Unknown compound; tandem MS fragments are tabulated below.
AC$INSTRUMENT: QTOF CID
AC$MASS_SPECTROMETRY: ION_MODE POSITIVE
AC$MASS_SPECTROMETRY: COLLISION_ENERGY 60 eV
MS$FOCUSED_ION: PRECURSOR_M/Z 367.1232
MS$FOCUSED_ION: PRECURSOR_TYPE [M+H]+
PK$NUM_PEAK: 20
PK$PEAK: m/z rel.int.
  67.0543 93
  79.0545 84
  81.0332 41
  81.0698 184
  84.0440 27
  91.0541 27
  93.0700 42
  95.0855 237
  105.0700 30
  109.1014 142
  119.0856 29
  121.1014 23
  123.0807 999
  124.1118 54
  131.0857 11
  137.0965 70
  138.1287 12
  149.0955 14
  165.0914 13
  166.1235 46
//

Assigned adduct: [M+H]+. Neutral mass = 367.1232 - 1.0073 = 366.1159 Da.
Elemental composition C18H20ClFN2O3 (+3.5 ppm, RDBE 9), picked from 123 formulas within 10 ppm.
Fragment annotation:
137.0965 C9H13O+, loss of C9H8ClFN2O2
124.1118 C8H14N+, loss of C10H7ClFNO3
123.0807 C8H11O+, loss of C10H10ClFN2O2
109.1014 C8H13+, loss of C10H8ClFN2O3
95.0855 C7H11+, loss of C11H10ClFN2O3
93.0700 C7H9+, loss of C11H12ClFN2O3
81.0698 C6H9+, loss of C12H12ClFN2O3
79.0545 C6H7+, loss of C12H14ClFN2O3
67.0543 C5H7+, loss of C13H14ClFN2O3
Fragmentation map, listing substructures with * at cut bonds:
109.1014 *CC1(C*)CCCCC1
81.0698 *C1(*)CCCCC1
79.0545 *C1(*)CCCCC1
67.0543 *CCCCC*
Everything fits O=C(CN1C(=O)CC2(CCCCC2)CC1=O)Nc1ccc(F)c(Cl)c1, a C18H20ClFN2O3 molecule.
